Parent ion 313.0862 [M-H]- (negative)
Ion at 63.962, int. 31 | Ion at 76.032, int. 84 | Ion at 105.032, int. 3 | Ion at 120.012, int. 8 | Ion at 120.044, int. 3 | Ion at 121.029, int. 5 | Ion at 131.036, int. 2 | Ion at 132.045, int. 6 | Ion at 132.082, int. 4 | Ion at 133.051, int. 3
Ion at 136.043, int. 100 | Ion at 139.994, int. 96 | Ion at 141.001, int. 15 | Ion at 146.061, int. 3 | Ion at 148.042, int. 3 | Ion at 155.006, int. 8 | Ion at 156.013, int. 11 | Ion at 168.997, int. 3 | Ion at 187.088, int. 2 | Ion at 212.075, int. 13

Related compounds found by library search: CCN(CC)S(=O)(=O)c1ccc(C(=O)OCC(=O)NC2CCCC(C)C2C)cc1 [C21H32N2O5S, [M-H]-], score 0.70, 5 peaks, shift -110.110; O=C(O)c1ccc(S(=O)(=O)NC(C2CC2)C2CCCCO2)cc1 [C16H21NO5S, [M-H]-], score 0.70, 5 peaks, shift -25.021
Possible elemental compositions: C13H18N2O5S (-0.5 ppm), C11H20FO7P (+1.3 ppm), C22H12F2 (+8.8 ppm); 63 CHNOPSFCl formulas within 10 ppm
Formula: C13H18N2O5S
Product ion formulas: 212.075 C10H14NO2S-; 139.994 C6H4O2S-; 136.043 C4H10NO2S-; 76.032 C6H4-; 63.962 O2S-
Connectivity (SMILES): CC(C)(C)NS(=O)(=O)c1ccc(C(=O)NCC(=O)O)cc1
Which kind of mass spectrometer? Bruker timsTOF Pro 2
Collision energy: 60 eV
Collision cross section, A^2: 184.6
